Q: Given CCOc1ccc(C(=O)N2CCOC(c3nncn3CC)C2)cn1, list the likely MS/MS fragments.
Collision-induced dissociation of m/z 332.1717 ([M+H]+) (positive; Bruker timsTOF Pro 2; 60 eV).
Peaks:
# intense, > 30 %
122.024, 94.029
# moderate, 5–30 %
95.049, 66.034
# faint, ≤ 5 %
150.055, 112.076
